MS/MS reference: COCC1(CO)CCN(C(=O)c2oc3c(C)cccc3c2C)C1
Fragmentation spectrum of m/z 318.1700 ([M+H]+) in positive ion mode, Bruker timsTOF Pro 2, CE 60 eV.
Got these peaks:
91.0547	58
102.0469	4
115.0547	100
117.0704	80
127.0548	5
128.0624	10
145.0651	9
173.0602	67
CCS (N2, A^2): 175.1
